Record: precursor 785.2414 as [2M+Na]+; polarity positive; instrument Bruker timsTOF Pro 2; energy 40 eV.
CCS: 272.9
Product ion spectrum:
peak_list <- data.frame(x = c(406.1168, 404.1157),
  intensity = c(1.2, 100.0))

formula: C19H19N5O2S
